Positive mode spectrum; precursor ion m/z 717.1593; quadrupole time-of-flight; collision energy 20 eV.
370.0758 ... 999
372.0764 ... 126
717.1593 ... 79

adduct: [2M+Na]+
formula: C17H18ClN3OS
